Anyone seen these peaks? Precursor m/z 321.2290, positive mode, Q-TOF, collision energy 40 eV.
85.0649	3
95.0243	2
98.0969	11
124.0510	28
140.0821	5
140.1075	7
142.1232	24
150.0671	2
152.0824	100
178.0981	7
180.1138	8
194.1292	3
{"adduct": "[M+H]+", "formula": "C17H28N4O2", "precursor_ion": "C17H29N4O2+", "smiles": "CC(C)Oc1ccnc(N2CCCN(CC3CCCO3)CC2)n1", "name": "1-[(oxolan-2-yl)methyl]-4-[4-(propan-2-yloxy)pyrimidin-2-yl]-1,4-diazepane"}
